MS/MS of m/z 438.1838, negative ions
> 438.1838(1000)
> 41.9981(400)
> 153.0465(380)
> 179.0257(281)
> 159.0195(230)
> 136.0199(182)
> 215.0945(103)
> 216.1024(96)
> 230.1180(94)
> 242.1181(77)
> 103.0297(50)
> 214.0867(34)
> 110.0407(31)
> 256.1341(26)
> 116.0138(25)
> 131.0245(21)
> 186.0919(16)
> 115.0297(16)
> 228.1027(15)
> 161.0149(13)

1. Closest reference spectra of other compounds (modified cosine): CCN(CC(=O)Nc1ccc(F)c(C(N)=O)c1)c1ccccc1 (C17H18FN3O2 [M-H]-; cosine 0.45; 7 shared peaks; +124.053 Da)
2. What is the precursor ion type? [M-H]-
3. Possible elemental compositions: C24H26FN3O4 (+0.8 ppm), C17H34N3O6PS (+1.1 ppm), C13H29ClF3N7O4 (-2.5 ppm), C11H31ClFN9O4S (+4.2 ppm); 75 CHNOPSFCl formulas within 5 ppm
4. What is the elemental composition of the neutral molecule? C24H26FN3O4
5. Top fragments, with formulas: 179.0257 C8H4FN2O2-; 159.0195 C8H3N2O2-; 153.0465 C7H6FN2O-; 136.0199 C7H3FNO-; 41.9981 CNO-
6. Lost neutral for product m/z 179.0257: C16H21NO2
7. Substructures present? amide, urea, benzene ring, aryl fluoride
8. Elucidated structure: CC1c2cc3c(cc2C2(CCCC2)CN1C(=O)Nc1ccc(F)c(C(N)=O)c1)OCCO3
9. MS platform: Orbitrap ID-X
10. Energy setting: stepped or merged NCE 20/45/60
